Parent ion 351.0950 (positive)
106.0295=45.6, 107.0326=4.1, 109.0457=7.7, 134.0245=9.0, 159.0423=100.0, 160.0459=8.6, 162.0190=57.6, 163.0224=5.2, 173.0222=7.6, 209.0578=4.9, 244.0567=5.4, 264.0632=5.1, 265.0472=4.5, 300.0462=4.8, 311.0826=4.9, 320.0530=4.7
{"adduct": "[M+H]+", "formula": "C17H13F3N2O3", "smiles": "CN(Cc1cccc(C(F)(F)F)c1)C(=O)c1ncoc1-c1ccco1", "name": "5-(furan-2-yl)-N-methyl-N-{[3-(trifluoromethyl)phenyl]methyl}-1,3-oxazole-4-carboxamide", "instrument": "Bruker timsTOF Pro 2", "collision_energy": "40 eV", "ccs": "172.5"}
